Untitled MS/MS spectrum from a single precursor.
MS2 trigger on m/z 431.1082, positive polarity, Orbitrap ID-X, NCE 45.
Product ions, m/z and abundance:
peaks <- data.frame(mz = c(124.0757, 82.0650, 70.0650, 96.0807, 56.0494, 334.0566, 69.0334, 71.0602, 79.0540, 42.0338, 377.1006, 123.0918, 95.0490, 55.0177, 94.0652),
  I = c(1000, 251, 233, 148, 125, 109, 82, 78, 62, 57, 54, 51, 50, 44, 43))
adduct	[M+H]+
formula	C21H17ClF2N4O2
smiles	C=CC(=O)N1CCN(c2ncnc3c(F)c(-c4c(O)cccc4F)c(Cl)cc23)CC1
